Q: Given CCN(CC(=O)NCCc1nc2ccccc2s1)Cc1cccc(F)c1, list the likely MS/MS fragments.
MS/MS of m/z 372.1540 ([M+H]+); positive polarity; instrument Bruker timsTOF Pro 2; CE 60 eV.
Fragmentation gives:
83.0292=6  109.0111=4
109.0452=100 [C7H6F+]  162.0377=12 [C9H8NS+]
